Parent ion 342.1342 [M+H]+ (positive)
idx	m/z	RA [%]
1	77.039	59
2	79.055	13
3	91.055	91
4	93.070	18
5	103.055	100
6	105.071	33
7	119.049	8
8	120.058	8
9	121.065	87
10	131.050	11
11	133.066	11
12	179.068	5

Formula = C19H19NO5
Precursor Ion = C19H20NO5+
Fragments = 121.065 C8H9O+; 105.071 C8H9+; 103.055 C8H7+; 91.055 C7H7+; 77.039 C6H5+
Diagnostic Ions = 91.055 = benzyl/tropylium, 77.039 = phenyl
Smiles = O=C(O)COc1ccc(CCNC(=O)C2Cc3ccccc3O2)cc1
Instrument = Bruker timsTOF Pro 2
Collision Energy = 60 eV
Ccs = 175.4
